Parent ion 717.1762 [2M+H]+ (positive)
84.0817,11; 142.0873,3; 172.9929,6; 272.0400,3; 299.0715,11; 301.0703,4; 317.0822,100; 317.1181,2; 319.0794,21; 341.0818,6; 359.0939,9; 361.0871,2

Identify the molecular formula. C16H20Cl2N2O3
Formula, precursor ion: C32H41Cl4N4O6+
Product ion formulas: 341.0818 C16H19Cl2N2O2+, 299.0715 C14H17Cl2N2O+, 172.9929 C8H7Cl2+, 142.0873 C7H12NO2+, 84.0817 C5H10N+
Substructure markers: 84.0817 = tetrahydropyridinium (piperidine type)
Elucidated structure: C1N(C(C)=O)CCCC1(O)C(=O)NCCc1ccc(Cl)c(Cl)c1
Instrument: Bruker timsTOF Pro 2
Which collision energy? 60 eV
Collision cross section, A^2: 249.4
